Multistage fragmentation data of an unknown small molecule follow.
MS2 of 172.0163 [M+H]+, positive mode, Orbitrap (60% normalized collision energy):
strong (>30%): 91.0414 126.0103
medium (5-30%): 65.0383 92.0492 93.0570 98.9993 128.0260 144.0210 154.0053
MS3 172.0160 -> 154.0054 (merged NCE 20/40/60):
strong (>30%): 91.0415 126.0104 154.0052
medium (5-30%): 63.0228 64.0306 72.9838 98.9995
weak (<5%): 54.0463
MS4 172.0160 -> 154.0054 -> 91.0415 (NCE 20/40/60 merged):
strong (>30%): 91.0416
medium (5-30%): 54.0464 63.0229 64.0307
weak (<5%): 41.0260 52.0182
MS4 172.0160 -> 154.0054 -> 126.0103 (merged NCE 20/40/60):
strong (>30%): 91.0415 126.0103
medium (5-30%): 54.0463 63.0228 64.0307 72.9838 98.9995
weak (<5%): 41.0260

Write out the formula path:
C7H7ClNO2+ -(H2O)-> C7H5ClNO+ -(CClO)-> C6H5N+
C7H7ClNO2+ -(H2O)-> C7H5ClNO+ -(CO)-> C6H5ClN+
Formula	C7H6ClNO2
Smiles	Cc1c(Cl)cncc1C(=O)O
Name	5-Chloro-4-methylnicotinic acid
